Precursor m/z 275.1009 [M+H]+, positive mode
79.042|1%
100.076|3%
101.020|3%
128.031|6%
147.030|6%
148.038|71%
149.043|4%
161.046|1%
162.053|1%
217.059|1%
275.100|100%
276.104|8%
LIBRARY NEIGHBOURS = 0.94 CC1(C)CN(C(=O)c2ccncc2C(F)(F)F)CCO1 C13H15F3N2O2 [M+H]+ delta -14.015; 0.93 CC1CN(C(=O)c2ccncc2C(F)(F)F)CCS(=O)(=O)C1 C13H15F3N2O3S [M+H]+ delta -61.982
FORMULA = C12H13F3N2O2
SMILES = CC1CN(C(=O)c2ccncc2C(F)(F)F)CCO1
NAME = 2-methyl-4-[3-(trifluoromethyl)pyridine-4-carbonyl]morpholine
INSTRUMENT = Bruker timsTOF Pro 2
COLLISION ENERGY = 20/40/60 eV combined
CCS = 158.7
